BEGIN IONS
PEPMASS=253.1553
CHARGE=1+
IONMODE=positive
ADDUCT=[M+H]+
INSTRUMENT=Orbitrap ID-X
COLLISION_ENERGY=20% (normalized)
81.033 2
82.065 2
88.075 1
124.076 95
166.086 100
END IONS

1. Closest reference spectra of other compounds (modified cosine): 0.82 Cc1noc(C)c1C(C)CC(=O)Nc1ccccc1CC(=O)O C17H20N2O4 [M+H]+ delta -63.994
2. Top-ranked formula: C13H20N2O3
3. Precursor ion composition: C13H21N2O3+
4. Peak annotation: 166.086 C9H12NO2+; 124.076 C7H10NO+
5. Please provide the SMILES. C(NC(C)=O)C(c1ccc(C)o1)N1CCOCC1
